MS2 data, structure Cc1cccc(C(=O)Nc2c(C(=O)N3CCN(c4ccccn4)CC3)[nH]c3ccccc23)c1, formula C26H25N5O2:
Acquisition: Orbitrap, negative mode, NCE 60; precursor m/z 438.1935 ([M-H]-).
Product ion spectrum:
strong (>30%): 93.0452 [C5H5N2-] 157.0399 [C9H5N2O-] 247.0868 [C16H11N2O-] 249.1023 [C16H13N2O-] 275.0815 [C17H11N2O2-] 275.1179
medium (5-30%): 130.0655 [C9H8N-] 147.0808
